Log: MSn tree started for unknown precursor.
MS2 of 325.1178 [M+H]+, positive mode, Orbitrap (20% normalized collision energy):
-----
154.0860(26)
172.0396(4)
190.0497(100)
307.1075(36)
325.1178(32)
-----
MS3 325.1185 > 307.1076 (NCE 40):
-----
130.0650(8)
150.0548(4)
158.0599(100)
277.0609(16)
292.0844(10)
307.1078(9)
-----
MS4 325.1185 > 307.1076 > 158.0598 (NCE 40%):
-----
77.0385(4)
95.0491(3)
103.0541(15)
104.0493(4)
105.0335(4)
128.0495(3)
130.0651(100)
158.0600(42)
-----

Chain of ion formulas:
C18H17N2O4+ -(H2O)-> C18H15N2O3+
formula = C18H16N2O4
smiles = COc1ccc(NC(=O)c2c[nH]c3ccccc3c2=O)c(OC)c1
